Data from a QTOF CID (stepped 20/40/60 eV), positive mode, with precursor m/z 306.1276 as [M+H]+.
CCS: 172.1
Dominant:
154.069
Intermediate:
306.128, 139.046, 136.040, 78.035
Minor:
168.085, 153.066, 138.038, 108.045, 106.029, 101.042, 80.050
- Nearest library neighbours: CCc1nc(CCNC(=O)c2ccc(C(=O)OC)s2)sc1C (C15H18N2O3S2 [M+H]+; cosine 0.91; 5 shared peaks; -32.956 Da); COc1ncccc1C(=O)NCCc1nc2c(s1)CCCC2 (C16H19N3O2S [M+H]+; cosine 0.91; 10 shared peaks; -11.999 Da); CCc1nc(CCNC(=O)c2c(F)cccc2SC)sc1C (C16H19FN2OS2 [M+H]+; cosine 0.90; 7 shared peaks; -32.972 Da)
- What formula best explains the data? C15H19N3O2S
- MS2 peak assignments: 154.069 C8H12NS+; 139.046 C7H9NS+; 136.040 C7H6NO2+
- Can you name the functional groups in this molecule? amide, methoxy, pyridine, thiazole
- Assigned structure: C(CNC(=O)c1cccnc1OC)c1nc(CC)c(C)s1
